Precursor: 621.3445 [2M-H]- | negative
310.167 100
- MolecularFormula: C17H21N5O
- Present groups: amide; tertiary amine; benzene ring; pyrrolidine
- Compound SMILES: CN1CC2CN(C(=O)c3cccc(-c4ncn[nH]4)c3)CC2(C)C1
- Instrument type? Bruker timsTOF Pro 2
- Which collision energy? 60 eV
- CCS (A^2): 242.9
